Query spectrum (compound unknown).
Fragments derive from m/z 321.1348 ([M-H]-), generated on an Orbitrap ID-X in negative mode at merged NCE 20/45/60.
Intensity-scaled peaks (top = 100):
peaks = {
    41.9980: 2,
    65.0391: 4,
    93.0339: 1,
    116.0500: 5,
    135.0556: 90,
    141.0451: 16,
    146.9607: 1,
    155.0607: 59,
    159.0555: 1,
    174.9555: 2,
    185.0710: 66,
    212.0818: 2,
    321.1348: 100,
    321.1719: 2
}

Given [M-H]-, one obtains M = 321.1348 + 1.0073 = 322.1421 Da.
Accurate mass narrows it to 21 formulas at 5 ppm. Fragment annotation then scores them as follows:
C11H15FN10O +2.0 ppm, 99%
C18H18N4O2 -2.8 ppm, 99%
C9H20FN8O2P -3.1 ppm, 98%
C10H20ClFN8O -3.7 ppm, 66%
Fragment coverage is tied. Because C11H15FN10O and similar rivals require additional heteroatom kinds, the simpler C18H18N4O2 is chosen (-2.8 ppm; RDBE 12).
Fragment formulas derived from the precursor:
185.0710 C11H9N2O-, loss of C7H8N2O
155.0607 C10H7N2-, loss of C8H10N2O2
141.0451 C9H5N2-, loss of C9H12N2O2
135.0556 C7H7N2O-, loss of C11H10N2O
116.0500 C8H6N-, loss of C10H11N3O2
So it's O=C(NCCn1cnc(C2CC2)cc1=O)c1ccc2cc[nH]c2c1, which fits C18H18N4O2.
